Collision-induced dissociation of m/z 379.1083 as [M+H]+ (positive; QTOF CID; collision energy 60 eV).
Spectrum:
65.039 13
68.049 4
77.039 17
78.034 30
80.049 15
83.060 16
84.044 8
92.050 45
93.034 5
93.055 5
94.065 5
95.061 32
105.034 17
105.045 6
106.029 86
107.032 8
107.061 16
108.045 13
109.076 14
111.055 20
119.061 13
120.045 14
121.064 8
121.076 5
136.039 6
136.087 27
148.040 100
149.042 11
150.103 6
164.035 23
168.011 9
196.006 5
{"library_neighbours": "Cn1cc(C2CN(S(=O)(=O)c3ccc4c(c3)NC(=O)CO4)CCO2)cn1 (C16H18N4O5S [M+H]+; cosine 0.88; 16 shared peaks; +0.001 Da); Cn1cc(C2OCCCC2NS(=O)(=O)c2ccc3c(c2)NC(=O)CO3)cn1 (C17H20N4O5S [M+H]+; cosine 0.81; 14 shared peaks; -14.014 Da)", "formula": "C16H18N4O5S", "precursor_ion": "C16H19N4O5S+", "smiles": "N1C(=O)COc2ccc(S(=O)(=O)NC3CCOC3c3cnn(C)c3)cc21"}
